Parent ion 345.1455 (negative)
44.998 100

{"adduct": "[M+HCOO]-", "formula": "C17H20N2O3", "groups": "amide; benzene ring; pyridine", "smiles": "C(=O)(NCc1cccnc1)c1ccc(OCCOCC)cc1", "instrument": "Orbitrap ID-X", "collision_energy": "NCE 60"}
